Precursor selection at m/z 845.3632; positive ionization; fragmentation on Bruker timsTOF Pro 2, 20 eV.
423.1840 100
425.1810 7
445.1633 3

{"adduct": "[2M+H]+", "formula": "C23H26N4O2S", "smiles": "CC1CC(C(N)=O)c2ccccc2N1CC(=O)Nc1sc2c(c1C#N)CCCCC2"}
